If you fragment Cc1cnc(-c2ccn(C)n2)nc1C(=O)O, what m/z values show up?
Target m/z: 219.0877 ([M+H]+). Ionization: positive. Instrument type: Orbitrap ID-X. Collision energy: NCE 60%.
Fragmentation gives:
No.	mass	height
1	68.049	100
2	108.055	61
3	146.071	48
4	173.082	13
5	105.045	10
6	42.034	8
7	119.060	5
8	81.044	4
9	41.038	4
10	66.034	3
11	132.056	3
12	67.029	3
13	54.034	3
14	158.059	2
